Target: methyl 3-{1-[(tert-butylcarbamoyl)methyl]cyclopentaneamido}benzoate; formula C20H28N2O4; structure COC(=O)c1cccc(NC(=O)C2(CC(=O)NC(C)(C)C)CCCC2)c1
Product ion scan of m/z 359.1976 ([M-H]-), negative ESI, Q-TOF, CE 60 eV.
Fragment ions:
91.0434 100
135.0325 37
150.0561 16
CCS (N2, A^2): 192.2
